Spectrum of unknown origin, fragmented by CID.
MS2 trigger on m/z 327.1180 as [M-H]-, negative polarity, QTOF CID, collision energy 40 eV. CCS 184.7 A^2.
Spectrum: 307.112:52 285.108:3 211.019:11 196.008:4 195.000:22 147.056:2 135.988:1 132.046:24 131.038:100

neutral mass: 328.1257
fragments: 307.112 C15H19N2O3S-, 132.046 C8H6NO-, 131.038 C8H5NO-
formula: C15H21FN2O3S
rdbe: 6
groups: amide; sulfonamide; benzene ring; aryl fluoride
smiles: N(C(C)=O)c1cc(S(=O)(=O)NC2CCC(C)CC2)ccc1F
